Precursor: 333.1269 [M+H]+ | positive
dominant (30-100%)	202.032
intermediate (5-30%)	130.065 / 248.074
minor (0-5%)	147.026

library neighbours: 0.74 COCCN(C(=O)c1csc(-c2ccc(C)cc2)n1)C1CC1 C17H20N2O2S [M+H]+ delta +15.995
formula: C17H20N2O3S
groups: ester; urea; benzene ring; thiophene
smiles: CCCNC(=O)Nc1cc(-c2ccccc2)sc1C(=O)OCC
instrument: Orbitrap ID-X
collision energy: NCE 15/20/60 merged
